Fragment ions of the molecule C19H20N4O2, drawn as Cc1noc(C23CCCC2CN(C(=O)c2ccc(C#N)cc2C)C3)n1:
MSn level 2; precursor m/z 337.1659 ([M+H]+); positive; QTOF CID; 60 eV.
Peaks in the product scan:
89.0391 / 45% (C7H5+), 116.0505 / 100% (C8H6N+), 144.0463 / 22% (C9H6NO+)
CCS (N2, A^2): 181.7
